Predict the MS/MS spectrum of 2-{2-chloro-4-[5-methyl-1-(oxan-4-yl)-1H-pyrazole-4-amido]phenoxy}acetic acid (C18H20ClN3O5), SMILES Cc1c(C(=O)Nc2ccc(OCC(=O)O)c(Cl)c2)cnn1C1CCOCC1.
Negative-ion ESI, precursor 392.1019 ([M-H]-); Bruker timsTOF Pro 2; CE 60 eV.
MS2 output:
ions <- data.frame(mz = c(140.999, 167.985, 334.096, 250.039, 81.046, 165.103, 232.109, 213.055),
  intensity = c(100, 34, 32, 18, 15, 5, 2, 2),
  ion = c(NA, "C7H3ClNO2-", "C16H17ClN3O3-", "C11H9ClN3O2-", "C4H5N2-", "C9H13N2O-", "C12H14N3O2-", NA))
Ion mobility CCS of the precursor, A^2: 182.1
